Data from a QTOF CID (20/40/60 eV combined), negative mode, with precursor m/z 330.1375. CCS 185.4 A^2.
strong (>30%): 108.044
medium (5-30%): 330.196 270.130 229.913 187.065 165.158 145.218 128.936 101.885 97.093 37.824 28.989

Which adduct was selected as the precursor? [M-H]-. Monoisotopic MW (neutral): 331.1445. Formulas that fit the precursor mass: C16H18FN5O2 (+1.0 ppm), C10H24Cl2FN7 (-2.0 ppm), C13H22FN5O2S (-9.2 ppm), C13H28ClFNO3P (-9.5 ppm); 43 CHNOPSFCl formulas within 10 ppm. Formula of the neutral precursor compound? C16H18FN5O2. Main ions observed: 270.130 C15H15FN4-. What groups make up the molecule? amide; benzene ring; aryl fluoride. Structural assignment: Cc1nnc2n1CC(C(N)=O)N(C(=O)CCc1ccc(F)cc1)C2. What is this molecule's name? 7-[3-(4-fluorophenyl)propanoyl]-3-methyl-5H,6H,7H,8H-[1,2,4]triazolo[4,3-a]pyrazine-6-carboxamide.
